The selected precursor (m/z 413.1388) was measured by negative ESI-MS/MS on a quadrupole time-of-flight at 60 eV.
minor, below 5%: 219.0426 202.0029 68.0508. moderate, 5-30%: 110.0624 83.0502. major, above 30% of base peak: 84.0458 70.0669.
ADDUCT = [M-H]-
CANDIDATE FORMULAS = C21H23ClN4O3 (+0.5 ppm), C15H28Cl2F4N2O2 (-0.8 ppm), C19H25ClF2N4S (+1.0 ppm), C20H28Cl2N2O3 (-3.9 ppm), C18H25Cl2FN6 (-9.9 ppm); 179 CHNOPSFCl formulas within 10 ppm
FORMULA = C21H23ClN4O3
FRAGMENTS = 110.0624 C6H8NO-, 84.0458 C4H6NO-, 83.0502 C5H7O-, 70.0669 C4H8N-, 68.0508 C4H6N-
SMILES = O=C(Nc1ccnc(Oc2ccccc2Cl)c1)N1CCCN(C(=O)C2CC2)CC1
NAME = N-[2-(2-chlorophenoxy)pyridin-4-yl]-4-cyclopropanecarbonyl-1,4-diazepane-1-carboxamide
